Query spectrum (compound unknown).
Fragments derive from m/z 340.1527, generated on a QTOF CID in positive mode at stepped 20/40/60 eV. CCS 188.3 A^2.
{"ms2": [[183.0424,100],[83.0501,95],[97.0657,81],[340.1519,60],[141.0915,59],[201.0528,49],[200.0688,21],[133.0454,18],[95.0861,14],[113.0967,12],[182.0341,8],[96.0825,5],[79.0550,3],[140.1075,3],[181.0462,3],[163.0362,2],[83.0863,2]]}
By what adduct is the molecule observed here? [M+H]+
What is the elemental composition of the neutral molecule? C18H20F3NO2
Name: 2-(oxan-4-yl)-N-{3-[4-(trifluoromethyl)phenyl]prop-2-yn-1-yl}propanamide
Resolved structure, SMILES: CC(C(=O)NCC#Cc1ccc(C(F)(F)F)cc1)C1CCOCC1
